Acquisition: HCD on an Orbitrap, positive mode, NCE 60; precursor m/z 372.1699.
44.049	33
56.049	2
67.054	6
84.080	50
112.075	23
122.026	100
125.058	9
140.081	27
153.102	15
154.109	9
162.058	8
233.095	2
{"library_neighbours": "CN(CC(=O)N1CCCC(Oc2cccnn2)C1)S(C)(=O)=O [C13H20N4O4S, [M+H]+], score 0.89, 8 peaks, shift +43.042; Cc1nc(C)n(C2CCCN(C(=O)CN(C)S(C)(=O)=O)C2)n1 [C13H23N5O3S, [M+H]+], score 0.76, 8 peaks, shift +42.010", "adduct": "[M+H]+", "formula": "C15H25N5O4S", "precursor_ion": "C15H26N5O4S+", "fragments": "122.026 C3H8NO2S+, 84.080 C5H10N+, 44.049 C2H6N+", "diagnostic_ions": "84.080 = tetrahydropyridinium (piperidine type)", "smiles": "CN(C)c1nccnc1OC1CCCN(C(=O)CN(C)S(C)(=O)=O)C1"}
